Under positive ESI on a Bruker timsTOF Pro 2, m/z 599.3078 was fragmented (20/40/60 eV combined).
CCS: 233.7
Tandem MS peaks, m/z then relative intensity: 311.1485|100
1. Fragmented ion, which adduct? [2M+Na]+
2. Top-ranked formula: C15H20N4O2
